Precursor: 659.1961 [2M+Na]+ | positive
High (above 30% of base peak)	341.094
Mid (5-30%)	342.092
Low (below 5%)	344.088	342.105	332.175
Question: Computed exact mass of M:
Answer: 318.1038
Question: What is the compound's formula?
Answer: C16H18N2O3S
Question: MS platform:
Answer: Bruker timsTOF Pro 2
Question: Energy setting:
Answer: 20 eV
Question: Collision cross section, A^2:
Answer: 256.5
